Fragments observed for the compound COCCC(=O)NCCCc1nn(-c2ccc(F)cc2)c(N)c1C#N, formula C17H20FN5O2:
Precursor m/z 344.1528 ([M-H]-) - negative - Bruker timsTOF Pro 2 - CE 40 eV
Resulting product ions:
30-100%: m/z 90.011
5-30%: m/z 344.153 312.128 258.116 214.065 164.095 135.037 118.041
0-5%: m/z 227.073 218.105 65.015 64.007
